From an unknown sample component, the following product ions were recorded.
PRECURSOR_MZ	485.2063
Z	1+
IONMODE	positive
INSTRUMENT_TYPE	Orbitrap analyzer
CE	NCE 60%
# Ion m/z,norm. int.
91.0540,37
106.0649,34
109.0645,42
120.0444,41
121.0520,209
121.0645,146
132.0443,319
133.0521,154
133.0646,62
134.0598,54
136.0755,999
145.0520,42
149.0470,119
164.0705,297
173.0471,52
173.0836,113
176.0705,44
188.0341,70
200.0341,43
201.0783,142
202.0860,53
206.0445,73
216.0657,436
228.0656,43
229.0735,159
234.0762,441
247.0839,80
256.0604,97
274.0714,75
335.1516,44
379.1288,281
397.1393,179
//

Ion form [M+H]+; neutral M computed as 485.2063 - 1.0073 = 484.1990.
Formula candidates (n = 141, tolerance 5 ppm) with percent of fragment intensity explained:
C15H31ClFN10O3P -0.1 ppm, 92%
C23H29N6O4P +0.5 ppm, 91%
C19H26F2N8O5 -0.8 ppm, 96%
C29H28N2O5 -1.6 ppm, 96%
Coverage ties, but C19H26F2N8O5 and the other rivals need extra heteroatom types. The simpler C29H28N2O5 is right (-1.6 ppm; RDBE 17).
Fragment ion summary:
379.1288 C21H19N2O5+, loss of C8H10
216.0657 C12H10NO3+, loss of C17H19NO2
164.0705 C9H10NO2+, loss of C20H19NO3
136.0755 C8H10NO+, loss of C21H19NO4
132.0443 C8H6NO+, loss of C21H23NO4
Fragment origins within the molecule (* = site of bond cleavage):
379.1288 *C(=O)c1cn(CC(=O)Nc2ccccc2OC)c2ccc(OCC)cc2c1=O
216.0657 *C(=O)c1cn(*)c2ccc(OCC)cc2c1=O
164.0705 *CC(=O)Nc1ccccc1OC
136.0755 *CC(=O)Nc1ccccc1*
All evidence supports C29H28N2O5 with the connectivity CCOc1ccc2c(c1)c(=O)c(C(=O)c1ccc(CC)cc1)cn2CC(=O)Nc1ccccc1OC.
